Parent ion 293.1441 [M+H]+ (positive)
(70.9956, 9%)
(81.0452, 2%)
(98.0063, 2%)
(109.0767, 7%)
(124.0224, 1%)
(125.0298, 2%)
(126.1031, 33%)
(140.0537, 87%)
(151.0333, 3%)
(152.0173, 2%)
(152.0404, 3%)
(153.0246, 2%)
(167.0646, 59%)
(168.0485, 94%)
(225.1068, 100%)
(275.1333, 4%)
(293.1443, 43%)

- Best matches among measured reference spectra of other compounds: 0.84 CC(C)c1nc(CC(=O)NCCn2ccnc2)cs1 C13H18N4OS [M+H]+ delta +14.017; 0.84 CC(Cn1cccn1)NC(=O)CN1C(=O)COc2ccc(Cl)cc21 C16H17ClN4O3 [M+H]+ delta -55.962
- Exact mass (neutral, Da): 292.1358
- What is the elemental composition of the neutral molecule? C14H20N4OS
- Label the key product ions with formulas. 225.1068 C11H17N2OS+, 168.0485 C8H10NOS+, 140.0537 C7H10NS+
- Which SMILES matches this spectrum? O=C(Cc1csc(C(C)C)n1)NC(C)Cn1cccn1
- Instrument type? Bruker timsTOF Pro 2
- Which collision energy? stepped 20/40/60 eV
- Collision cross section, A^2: 167.9
